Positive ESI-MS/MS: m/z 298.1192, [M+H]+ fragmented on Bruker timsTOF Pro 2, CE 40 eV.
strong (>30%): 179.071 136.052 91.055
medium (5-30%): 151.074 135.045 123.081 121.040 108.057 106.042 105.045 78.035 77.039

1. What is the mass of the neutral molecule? 297.1113
2. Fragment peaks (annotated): 135.045 C8H7O2+; 123.081 C8H11O+; 91.055 C7H7+; 78.035 C5H4N+; 77.039 C6H5+
3. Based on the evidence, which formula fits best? C16H15N3O3
4. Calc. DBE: 11
5. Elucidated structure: COc1ccc(-c2nc(-c3ccccn3)no2)c(C)c1OC
